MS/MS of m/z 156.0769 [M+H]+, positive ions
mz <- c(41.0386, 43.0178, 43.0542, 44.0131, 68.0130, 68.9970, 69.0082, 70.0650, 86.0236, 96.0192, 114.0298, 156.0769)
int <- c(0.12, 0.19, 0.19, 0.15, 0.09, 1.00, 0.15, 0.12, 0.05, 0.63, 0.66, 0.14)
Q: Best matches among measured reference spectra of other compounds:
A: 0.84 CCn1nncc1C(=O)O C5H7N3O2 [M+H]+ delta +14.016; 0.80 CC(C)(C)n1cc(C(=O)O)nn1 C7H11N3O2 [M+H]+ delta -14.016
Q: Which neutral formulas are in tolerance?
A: C6H9N3O2 (+0.9 ppm)
Q: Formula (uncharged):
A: C6H9N3O2
Q: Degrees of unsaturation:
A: 4
Q: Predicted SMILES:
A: OC(=O)c1cn(C(C)C)nn1
Q: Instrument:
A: Orbitrap ID-X
Q: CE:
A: 30% (normalized)
